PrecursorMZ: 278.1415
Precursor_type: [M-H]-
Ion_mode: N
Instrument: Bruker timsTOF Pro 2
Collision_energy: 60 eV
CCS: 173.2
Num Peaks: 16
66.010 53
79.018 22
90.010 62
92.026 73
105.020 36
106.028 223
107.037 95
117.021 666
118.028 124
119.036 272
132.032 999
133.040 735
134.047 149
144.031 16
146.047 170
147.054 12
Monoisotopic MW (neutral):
279.1484
Chemical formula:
C16H17N5
Major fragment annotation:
133.040 C5H3N5-, 132.032 C5H2N5-, 117.021 C5HN4-
Interpret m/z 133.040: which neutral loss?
C11H13
What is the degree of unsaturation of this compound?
11
Q: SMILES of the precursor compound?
c1ccc2c(c1)CCC(CNc1ncnc3nc[nH]c13)C2
